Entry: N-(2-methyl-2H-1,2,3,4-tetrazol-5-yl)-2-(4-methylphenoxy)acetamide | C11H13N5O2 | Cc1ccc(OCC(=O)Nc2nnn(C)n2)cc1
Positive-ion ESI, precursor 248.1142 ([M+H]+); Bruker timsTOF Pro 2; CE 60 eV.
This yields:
91.055=100
77.039=21
65.039=18
107.049=16
99.055=9
84.056=6
79.055=2
Ion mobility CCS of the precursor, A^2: 158.0
